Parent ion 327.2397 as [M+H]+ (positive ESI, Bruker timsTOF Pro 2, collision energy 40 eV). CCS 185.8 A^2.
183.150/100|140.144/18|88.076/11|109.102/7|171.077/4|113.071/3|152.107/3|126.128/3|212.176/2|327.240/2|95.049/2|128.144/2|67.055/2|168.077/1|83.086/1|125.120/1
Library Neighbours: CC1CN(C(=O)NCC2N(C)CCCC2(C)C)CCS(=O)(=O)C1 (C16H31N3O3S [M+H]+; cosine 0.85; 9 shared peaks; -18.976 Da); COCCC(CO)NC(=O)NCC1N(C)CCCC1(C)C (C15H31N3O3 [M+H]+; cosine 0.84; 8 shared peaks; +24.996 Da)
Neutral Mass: 326.2318
Candidate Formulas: C9H30N10OS (-0.2 ppm), C16H30N4O3 (+1.9 ppm), C9H27FN10O2 (+6.7 ppm), C16H33ClF2N2 (+7.3 ppm), C14H29F3N4O (+9.4 ppm); 12 CHNOPSFCl formulas within 10 ppm
Formula: C16H30N4O3
Fragments: 183.150 C10H19N2O+; 171.077 C7H11N2O3+; 140.144 C9H18N+; 109.102 C8H13+; 88.076 C4H10NO+
Smiles: C(=O)(NCC1N(C)CCCC1(C)C)N1CC(=O)N(CCOC)C1
Name: 3-(2-methoxyethyl)-4-oxo-N-[(1,3,3-trimethylpiperidin-2-yl)methyl]imidazolidine-1-carboxamide
